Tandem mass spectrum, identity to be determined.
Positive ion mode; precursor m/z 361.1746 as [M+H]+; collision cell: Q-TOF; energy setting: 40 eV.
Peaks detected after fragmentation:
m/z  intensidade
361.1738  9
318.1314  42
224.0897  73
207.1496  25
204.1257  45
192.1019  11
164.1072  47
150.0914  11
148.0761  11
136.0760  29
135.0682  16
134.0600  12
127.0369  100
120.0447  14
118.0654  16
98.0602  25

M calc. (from [M+H]+): 361.1746 - 1.0073 = 360.1673 Da
Accurate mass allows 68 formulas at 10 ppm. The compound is C17H23F3N2O3 (+3.5 ppm, 6 rings plus double bonds).
Peak-by-peak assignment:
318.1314 C15H19F3NO3+, loss of C2H5N
224.0897 C9H13F3NO2+, loss of C8H11NO
204.1257 C12H16N2O+, loss of C5H8F3O2
164.1072 C10H14NO+, loss of C7H10F3NO2
136.0760 C8H10NO+, loss of C9H14F3NO2
127.0369 C4H6F3O+, loss of C13H18N2O2
98.0602 C5H8NO+, loss of C12H16F3NO2
Fragment-to-structure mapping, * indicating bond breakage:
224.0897 *CCN(CC*)C(=O)C(C)OCC(F)(F)F
204.1257 *N1CCN(c2ccccc2OCC)CC1
136.0760 *N(*)c1ccccc1OCC
127.0369 *C(C)OCC(F)(F)F
Answer: C17H23F3N2O3, CCOc1ccccc1N1CCN(C(=O)C(C)OCC(F)(F)F)CC1
Other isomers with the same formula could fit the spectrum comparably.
